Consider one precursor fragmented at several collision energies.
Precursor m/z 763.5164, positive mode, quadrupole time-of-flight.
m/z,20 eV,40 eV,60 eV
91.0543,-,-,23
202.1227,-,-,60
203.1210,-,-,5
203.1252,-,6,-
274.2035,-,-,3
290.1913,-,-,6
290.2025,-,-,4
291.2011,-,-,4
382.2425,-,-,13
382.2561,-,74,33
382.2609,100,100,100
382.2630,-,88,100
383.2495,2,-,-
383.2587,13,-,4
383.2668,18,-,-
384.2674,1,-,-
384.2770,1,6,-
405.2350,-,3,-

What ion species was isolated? [2M+H]+. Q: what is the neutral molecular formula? C22H31N5O. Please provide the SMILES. CC(C)c1nnc2n1CC(NC(=O)C1CCN(Cc3ccccc3)CC1)CC2.
